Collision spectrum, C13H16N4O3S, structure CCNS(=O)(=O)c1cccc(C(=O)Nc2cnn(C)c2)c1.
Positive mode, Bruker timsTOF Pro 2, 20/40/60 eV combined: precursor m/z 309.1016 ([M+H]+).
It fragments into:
105.034: 10 "C7H5O+"
145.054: 30
168.996: 8 "C7H5O3S+"
171.058: 7 "C7H11N2OS+"
172.066: 12
200.083: 15 "C11H10N3O+"
212.039: 11 "C9H10NO3S+"
309.102: 100 "C13H17N4O3S+"
Collision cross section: 183.6
